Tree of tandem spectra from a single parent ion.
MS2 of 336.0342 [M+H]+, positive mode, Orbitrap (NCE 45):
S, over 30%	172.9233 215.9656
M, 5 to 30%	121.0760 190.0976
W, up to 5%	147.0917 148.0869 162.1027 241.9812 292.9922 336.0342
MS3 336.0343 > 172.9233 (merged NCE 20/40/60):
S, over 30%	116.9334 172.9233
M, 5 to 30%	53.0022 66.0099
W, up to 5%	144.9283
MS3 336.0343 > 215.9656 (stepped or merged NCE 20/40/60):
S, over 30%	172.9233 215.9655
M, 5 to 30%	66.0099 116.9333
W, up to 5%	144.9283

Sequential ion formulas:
C14H15BrN3O2+ -(C9H13N3)-> C5H2BrO2+
C14H15BrN3O2+ -(C7H8N2)-> C7H7BrNO2+
Question: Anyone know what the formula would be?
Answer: C14H14BrN3O2
Question: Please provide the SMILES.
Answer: O=C(c1ccc(Br)o1)N1CCN(c2ccccn2)CC1
Question: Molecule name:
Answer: 1-(5-bromo-2-furoyl)-4-(2-pyridinyl)piperazine
